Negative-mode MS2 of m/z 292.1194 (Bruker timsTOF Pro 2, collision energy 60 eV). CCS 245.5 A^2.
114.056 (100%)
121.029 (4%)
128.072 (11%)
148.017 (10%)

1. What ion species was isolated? [M-H]-
2. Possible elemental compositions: C15H19NO5 (+1.2 ppm), C16H23NS2 (-1.8 ppm), C10H20ClF4N3 (-5.2 ppm), C13H24FNOS2 (-5.7 ppm), C15H20ClN3O (-9.6 ppm); 22 CHNOPSFCl formulas within 10 ppm
3. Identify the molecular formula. C15H19NO5
4. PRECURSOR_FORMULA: C15H18NO5-
5. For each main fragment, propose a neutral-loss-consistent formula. 128.072 C6H10NO2-; 121.029 C7H5O2-; 114.056 C5H8NO2-
6. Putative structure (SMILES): COc1cccc(OC)c1CC(=O)N1CCCC1C(=O)O
